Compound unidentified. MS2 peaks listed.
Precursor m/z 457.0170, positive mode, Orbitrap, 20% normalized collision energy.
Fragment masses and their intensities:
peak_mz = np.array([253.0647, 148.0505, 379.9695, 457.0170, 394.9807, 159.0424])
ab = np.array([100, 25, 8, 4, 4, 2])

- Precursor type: [M+H]+
- what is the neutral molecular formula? C16H14FIN4O3
- Proposed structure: O=C(NOCCO)c1ccc2cncn2c1Nc1ccc(I)cc1F
